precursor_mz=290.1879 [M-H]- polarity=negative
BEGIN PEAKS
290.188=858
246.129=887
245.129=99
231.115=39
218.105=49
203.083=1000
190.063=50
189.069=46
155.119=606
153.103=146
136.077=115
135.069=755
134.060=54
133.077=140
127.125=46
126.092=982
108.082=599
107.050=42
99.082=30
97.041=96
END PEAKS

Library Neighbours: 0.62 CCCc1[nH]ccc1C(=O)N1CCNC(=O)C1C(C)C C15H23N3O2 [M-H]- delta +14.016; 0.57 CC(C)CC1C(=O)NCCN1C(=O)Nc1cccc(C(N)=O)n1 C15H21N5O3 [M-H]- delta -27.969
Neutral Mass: 291.1947
Candidate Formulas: C16H25N3O2 (+1.7 ppm), C14H30NO3P (-4.0 ppm), C11H26ClN7 (+4.7 ppm), C9H22FN9O (+7.0 ppm), C13H29N3O2S (-9.9 ppm); 8 CHNOPSFCl formulas within 10 ppm
Formula: C16H25N3O2
Fragments: 203.083 C11H11N2O2-; 155.119 C8H15N2O-; 135.069 C8H9NO-; 126.092 C7H12NO-; 108.082 C7H10N-
Groups: amide; lactam; piperazine
Smiles: C(C(C)C)C1C(=O)NCCN1C(=O)c1cc[nH]c1C(C)C
Name: 3-(2-methylpropyl)-4-[2-(propan-2-yl)-1H-pyrrole-3-carbonyl]piperazin-2-one
Instrument: Bruker timsTOF Pro 2
Collision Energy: 40 eV
Ccs: 173.6
